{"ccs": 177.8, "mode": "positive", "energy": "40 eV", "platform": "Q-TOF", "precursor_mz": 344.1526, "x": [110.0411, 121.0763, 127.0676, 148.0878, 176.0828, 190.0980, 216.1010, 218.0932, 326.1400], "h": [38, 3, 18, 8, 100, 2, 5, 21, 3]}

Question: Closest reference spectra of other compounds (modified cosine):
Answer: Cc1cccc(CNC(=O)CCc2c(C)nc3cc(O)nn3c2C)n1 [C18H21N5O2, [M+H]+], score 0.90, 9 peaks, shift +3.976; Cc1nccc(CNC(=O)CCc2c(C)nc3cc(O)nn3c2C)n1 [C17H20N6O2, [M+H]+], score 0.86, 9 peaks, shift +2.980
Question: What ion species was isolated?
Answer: [M+H]+
Question: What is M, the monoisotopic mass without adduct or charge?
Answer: 343.1445
Question: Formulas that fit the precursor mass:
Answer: C17H18FN5O2 (+2.5 ppm), C12H18F5N5O (+6.3 ppm), C14H24F3NO3S (+7.1 ppm), C14H28ClFNO3P (-7.6 ppm); 51 CHNOPSFCl formulas within 10 ppm
Question: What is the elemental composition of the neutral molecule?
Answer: C17H18FN5O2
Question: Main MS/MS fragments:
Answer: 218.0932 C11H12N3O2+; 127.0676 C6H8FN2+; 110.0411 C6H5FN+
Question: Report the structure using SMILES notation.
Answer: Cc1nc2cc(O)nn2c(C)c1CCC(=O)NCc1ccc(F)cn1
Question: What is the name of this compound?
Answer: N-[(5-fluoropyridin-2-yl)methyl]-3-{2-hydroxy-5,7-dimethylpyrazolo[1,5-a]pyrimidin-6-yl}propanamide
